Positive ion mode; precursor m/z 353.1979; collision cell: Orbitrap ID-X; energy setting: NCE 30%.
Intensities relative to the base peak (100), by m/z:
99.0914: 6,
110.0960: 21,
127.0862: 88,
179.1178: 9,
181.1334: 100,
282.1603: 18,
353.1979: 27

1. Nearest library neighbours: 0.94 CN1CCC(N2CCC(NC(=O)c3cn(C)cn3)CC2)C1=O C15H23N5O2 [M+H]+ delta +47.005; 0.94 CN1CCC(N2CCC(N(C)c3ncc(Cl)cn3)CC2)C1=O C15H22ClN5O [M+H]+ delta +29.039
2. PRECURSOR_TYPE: [M+H]+
3. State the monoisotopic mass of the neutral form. 352.1899
4. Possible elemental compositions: C20H24N4O2 (+2.0 ppm), C18H29N2O3P (-2.7 ppm), C10H22F2N10O2 (+3.1 ppm), C10H25FN10OS (-3.2 ppm), C14H26F2N4O4 (-4.5 ppm); 20 CHNOPSFCl formulas within 5 ppm
5. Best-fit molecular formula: C20H24N4O2
6. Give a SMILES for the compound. CN1CCC(N2CCC(NC(=O)c3nccc4ccccc34)CC2)C1=O
